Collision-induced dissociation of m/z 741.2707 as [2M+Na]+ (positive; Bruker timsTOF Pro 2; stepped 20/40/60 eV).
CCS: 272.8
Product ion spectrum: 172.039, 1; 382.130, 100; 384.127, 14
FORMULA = C19H22ClN3O2
PRECURSOR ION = C38H44Cl2N6NaO4+
RDBE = 10
SMILES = Cc1ccn(CC(=O)NC2CCCN(c3ccccc3Cl)C2)c(=O)c1
NAME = N-[1-(2-chlorophenyl)piperidin-3-yl]-2-(4-methyl-2-oxo-1,2-dihydropyridin-1-yl)acetamide
